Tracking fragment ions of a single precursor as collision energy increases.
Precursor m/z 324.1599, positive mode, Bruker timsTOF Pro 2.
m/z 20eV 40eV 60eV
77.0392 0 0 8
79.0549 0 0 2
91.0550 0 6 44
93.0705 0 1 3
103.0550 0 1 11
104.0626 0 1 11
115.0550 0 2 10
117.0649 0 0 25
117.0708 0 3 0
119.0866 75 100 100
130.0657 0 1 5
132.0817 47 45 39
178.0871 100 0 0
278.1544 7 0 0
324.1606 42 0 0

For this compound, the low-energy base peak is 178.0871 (C10H12NO2+) and the high-energy base peak is 119.0866 (C9H11+).
PRECURSOR_TYPE: [M+H]+. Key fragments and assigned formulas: 178.0871 C10H12NO2+, 132.0817 C9H10N+, 119.0866 C9H11+, 115.0550 C9H7+, 104.0626 C8H8+, 103.0550 C8H7+, 91.0550 C7H7+. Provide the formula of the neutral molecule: C20H21NO3. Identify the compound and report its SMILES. Cc1ccc(C)c(CC(=O)N2CCC(C(=O)O)c3ccccc32)c1.
